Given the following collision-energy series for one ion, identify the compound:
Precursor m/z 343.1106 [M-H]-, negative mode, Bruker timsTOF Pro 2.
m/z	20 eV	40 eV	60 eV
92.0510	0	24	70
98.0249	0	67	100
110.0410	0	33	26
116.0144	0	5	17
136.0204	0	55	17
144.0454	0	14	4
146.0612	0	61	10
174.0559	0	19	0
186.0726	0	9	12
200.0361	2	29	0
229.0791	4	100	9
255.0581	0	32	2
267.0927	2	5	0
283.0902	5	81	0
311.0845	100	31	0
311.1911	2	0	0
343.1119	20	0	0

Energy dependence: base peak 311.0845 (C17H12FN2O3-) at low CE -> 98.0249 (C4H4NO2-) at high CE.
Which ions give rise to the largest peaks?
311.0845 C17H12FN2O3-; 283.0902 C16H12FN2O2-; 255.0581 C14H8FN2O2-; 229.0791 C13H10FN2O-; 186.0726 C12H9FN-; 174.0559 C10H8NO2-; 146.0612 C9H8NO-; 144.0454 C9H6NO-
Q: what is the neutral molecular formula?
C18H17FN2O4
Output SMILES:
COC(=O)CCC(=O)Nc1cccc(C(=O)Nc2cccc(F)c2)c1
